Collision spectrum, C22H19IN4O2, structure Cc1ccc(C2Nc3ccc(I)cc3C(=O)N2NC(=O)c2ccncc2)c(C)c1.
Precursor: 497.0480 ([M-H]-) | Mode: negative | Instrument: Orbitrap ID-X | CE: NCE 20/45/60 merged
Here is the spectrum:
strong (>30%): 126.9044 162.0303
medium (5-30%): 41.9980 90.0343 118.0405 136.0513 270.9364 497.0480
